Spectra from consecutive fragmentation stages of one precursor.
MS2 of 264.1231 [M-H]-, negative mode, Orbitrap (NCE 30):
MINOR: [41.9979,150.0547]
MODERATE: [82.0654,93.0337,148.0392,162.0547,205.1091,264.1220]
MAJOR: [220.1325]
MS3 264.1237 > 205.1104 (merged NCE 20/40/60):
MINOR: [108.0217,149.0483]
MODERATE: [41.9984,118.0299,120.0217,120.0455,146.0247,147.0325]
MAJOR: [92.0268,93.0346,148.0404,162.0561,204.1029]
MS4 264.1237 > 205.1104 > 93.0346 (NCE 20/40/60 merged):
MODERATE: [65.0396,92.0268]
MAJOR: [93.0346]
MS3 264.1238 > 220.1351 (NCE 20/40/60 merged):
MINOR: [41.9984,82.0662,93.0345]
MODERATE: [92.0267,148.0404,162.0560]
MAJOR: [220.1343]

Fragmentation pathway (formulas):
C14H18NO4- -(C2H3O2)-> C12H15NO2- -(C6H10NO)-> C6H5O-
C14H18NO4- -(CO2)-> C13H18NO2-
Formula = C14H19NO4
Smiles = C(C)(C)CC(NC(=O)c1ccc(OC)cc1)C(=O)O
